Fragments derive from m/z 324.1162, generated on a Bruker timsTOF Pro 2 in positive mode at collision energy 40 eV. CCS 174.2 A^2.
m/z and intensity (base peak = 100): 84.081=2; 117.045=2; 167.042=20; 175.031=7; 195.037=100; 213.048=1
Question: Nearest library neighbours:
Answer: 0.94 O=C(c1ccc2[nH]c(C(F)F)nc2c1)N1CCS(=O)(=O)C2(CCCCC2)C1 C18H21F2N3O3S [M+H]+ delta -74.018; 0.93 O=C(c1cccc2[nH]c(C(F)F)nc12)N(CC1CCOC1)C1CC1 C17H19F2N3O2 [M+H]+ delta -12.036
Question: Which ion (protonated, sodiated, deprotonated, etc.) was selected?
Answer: [M+H]+
Question: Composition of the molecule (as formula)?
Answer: C15H15F2N3O3
Question: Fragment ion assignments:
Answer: 195.037 C9H5F2N2O+; 175.031 C9H4FN2O+; 167.042 C8H5F2N2+
Question: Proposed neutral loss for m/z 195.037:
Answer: C6H11NO2
Question: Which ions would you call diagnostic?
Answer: 84.081 = tetrahydropyridinium (piperidine type)
Question: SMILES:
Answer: O=C(O)C1CCCCN1C(=O)c1ccc2[nH]c(C(F)F)nc2c1
